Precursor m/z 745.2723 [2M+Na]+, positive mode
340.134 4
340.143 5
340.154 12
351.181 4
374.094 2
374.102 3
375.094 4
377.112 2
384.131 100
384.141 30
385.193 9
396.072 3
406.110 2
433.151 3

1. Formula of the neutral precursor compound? C21H19N3O3
2. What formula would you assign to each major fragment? 340.143 C20H19N3NaO+
3. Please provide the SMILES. O=C(O)c1cnc(C(=O)N(CCc2ccccc2)Cc2ccccc2)cn1
4. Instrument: Bruker timsTOF Pro 2
5. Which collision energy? 40 eV
6. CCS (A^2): 267.2
